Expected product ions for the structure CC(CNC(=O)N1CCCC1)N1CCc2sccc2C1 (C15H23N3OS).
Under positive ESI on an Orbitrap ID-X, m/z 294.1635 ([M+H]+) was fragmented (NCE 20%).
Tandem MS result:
72.0807[6];98.0600[3];113.0710[6];155.1179[89];184.1446[4];223.0904[100];294.1642[57]
